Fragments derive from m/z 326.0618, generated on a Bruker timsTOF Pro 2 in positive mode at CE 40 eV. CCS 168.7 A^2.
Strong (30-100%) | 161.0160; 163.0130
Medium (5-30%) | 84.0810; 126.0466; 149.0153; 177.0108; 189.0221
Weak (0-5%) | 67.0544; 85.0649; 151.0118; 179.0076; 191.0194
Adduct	[M+H]+
Formula	C15H16ClNO3S
Smiles	C1CCOC1CNS(=O)(=O)c1ccc(Cl)c2ccccc12
